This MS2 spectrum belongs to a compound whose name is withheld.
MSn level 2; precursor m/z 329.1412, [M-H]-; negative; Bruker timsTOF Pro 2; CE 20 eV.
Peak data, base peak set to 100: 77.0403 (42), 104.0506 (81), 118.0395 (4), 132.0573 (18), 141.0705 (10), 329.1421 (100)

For [M-H]- the neutral molecule weighs 329.1412 + 1.0073 = 330.1485.
Accurate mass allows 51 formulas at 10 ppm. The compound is C20H18N4O (+1.3 ppm, 14 rings plus double bonds).
Peak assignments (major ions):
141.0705 C11H9-, loss of C9H8N4O
132.0573 C7H6N3-, loss of C13H11NO
118.0395 C6H4N3-, loss of C14H13NO
Our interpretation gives 2-(1H-1,2,3-benzotriazol-1-yl)-N-[2-(naphthalen-1-yl)ethyl]acetamide (C20H18N4O): O=C(Cn1nnc2ccccc21)NCCc1cccc2ccccc12
